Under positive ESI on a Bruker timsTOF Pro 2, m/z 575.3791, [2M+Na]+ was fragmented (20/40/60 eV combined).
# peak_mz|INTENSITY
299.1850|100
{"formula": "C15H24N4O"}
